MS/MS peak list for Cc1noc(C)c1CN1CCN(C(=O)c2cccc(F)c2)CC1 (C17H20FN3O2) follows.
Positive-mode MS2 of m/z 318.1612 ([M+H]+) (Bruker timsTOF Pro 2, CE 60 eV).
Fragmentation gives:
intense [above 30% of base peak]:
68.0497 [C4H6N+], 95.0294 [C6H4F+], 123.0248 [C7H4FO+]
moderate [5-30%]:
75.0219 [C6H3+], 110.0602 [C6H8NO+]
Collision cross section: 180.4
